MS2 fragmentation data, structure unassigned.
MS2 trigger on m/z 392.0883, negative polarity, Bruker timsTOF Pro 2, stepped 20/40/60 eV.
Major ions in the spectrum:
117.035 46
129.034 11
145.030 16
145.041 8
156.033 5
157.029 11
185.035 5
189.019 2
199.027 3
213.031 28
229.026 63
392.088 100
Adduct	[M-H]-
Neutral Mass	393.0961
Precursor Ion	C20H14N3O6-
Fragments	229.026 C11H5N2O4-, 185.035 C10H5N2O2-, 157.029 C10H5O2-, 156.033 C9H4N2O-, 145.041 C8H5N2O-, 145.030 C9H5O2-, 129.034 C9H5O-, 117.035 C8H5O-
Formula	C20H15N3O6
Rdbe	15
Groups	amide; methoxy; benzene ring
Smiles	COc1ccc(-c2nonc2NC(=O)c2cc3ccccc3oc2=O)cc1OC
